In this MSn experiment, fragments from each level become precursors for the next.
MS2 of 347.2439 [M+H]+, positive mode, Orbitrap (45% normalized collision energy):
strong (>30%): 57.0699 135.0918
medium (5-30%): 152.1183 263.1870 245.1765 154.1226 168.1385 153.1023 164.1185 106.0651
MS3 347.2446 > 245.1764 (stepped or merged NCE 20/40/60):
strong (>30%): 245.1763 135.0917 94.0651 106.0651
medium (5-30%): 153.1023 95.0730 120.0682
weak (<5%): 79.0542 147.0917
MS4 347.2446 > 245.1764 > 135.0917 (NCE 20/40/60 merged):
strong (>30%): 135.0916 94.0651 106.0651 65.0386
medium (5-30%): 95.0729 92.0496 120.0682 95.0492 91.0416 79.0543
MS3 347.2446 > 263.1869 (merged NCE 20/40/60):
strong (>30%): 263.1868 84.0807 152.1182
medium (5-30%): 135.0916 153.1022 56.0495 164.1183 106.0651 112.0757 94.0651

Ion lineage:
C19H31N4O2+ -(C5H10O2)-> C14H21N4+ -(C6H10N2)-> C8H11N2+
C19H31N4O2+ -(C5H8O)-> C14H23N4O+
FORMULA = C19H30N4O2
SMILES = CN(C)c1cccc(CNC(=O)C2CCCN(C(=O)C(C)(C)C)C2)n1
